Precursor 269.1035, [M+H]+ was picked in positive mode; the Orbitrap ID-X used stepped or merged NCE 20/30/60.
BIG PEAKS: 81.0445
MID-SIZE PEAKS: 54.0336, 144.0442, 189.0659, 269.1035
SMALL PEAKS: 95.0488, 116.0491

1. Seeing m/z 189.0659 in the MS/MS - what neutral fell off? C4H4N2
2. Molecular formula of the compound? C14H12N4O2
3. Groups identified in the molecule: amide; benzene ring; imidazole
4. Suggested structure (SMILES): O=C(NCc1cnc[nH]1)c1cc(-c2ccccc2)no1
